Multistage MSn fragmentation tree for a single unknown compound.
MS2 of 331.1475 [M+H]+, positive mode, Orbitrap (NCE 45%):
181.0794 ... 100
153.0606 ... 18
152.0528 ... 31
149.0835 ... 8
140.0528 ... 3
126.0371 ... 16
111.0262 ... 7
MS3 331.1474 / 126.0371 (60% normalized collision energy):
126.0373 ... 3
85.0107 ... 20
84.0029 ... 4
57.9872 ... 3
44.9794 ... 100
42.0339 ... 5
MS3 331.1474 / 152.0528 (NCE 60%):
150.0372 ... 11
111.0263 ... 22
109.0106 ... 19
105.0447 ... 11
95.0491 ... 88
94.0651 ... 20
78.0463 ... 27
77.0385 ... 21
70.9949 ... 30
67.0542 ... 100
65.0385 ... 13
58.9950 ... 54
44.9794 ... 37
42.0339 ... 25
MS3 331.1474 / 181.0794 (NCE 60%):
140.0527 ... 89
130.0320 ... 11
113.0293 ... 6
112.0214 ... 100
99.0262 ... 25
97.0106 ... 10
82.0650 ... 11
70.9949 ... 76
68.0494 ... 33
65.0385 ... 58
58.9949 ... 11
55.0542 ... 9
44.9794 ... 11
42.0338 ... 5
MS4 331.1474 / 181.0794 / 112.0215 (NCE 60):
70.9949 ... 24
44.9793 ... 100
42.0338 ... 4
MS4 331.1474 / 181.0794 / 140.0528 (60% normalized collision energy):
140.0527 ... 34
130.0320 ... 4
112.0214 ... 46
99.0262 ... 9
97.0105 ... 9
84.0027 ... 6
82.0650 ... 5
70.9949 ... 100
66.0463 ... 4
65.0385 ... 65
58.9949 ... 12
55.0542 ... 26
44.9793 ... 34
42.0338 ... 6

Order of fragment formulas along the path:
C18H23N2O2S+, minus C12H15NO2 gives C6H8NS+
C18H23N2O2S+, minus C10H13NO2 gives C8H10NS+
C18H23N2O2S+, minus C9H10O2 gives C9H13N2S+, minus C4H7N gives C5H6NS+
C18H23N2O2S+, minus C9H10O2 gives C9H13N2S+, minus C2H3N gives C7H10NS+
FORMULA: C18H22N2O2S
SMILES: Cc1cccc(OCC(=O)N(C)C2CCCc3nc(C)sc32)c1
